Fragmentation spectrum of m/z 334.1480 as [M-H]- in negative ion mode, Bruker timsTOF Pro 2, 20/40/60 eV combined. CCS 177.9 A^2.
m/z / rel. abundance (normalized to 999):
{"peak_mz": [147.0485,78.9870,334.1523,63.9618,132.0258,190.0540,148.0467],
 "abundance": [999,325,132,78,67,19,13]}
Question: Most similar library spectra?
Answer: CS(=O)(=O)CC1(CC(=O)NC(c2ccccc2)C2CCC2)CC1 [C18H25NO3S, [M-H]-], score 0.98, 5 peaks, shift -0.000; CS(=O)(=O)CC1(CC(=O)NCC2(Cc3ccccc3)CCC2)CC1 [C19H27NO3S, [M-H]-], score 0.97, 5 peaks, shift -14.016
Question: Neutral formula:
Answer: C18H25NO3S
Question: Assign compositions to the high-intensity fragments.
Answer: 147.0485 C6H11O2S-, 132.0258 C5H8O2S-, 78.9870 CH3O2S-, 63.9618 O2S-
Question: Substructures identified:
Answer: amide, sulfone, benzene ring
Question: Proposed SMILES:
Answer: CC1(NC(=O)CC2(CS(C)(=O)=O)CC2)CCc2ccccc2C1
